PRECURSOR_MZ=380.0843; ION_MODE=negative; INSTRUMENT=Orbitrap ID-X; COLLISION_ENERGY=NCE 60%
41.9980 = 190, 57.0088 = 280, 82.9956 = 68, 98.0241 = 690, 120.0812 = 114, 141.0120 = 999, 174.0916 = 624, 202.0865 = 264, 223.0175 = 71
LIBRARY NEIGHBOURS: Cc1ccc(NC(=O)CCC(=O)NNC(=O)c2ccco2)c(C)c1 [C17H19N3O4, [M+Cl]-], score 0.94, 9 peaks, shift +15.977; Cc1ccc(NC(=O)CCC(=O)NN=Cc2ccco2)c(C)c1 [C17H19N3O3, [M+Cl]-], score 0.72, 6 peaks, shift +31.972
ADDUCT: [M+Cl]-
FORMULA: C17H19N3O3S
RDBE: 10
SMILES: Cc1ccc(NC(=O)CCC(=O)NNC(=O)c2cccs2)cc1C
